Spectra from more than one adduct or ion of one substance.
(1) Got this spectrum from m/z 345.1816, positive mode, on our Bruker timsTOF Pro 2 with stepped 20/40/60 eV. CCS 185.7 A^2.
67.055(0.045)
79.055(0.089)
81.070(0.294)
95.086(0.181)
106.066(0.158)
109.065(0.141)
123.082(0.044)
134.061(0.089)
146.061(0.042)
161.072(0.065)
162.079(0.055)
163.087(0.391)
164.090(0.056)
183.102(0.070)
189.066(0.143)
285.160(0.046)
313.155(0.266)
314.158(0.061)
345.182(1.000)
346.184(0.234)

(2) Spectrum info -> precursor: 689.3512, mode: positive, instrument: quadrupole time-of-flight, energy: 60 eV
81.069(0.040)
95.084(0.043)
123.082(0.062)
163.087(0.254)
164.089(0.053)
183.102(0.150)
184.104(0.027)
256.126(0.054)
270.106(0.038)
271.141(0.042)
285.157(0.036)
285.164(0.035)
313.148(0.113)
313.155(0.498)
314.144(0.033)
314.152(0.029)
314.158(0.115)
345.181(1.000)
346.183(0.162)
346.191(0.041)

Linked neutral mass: 344.1743 from 345.1816 as [M+H]+; 344.1720 from 689.3512 as [2M+H]+
Question: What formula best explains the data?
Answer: C19H24N2O4
Question: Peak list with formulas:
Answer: from the [M+H]+ precursor, 313.155 C18H21N2O3+, 163.087 C9H11N2O+, 106.066 C7H8N+, 95.086 C7H11+, 81.070 C6H9+
Question: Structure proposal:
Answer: C1CCC(CC(=O)Nc2cccc3c2CN(C)C3=O)(CC(=O)OC)C1
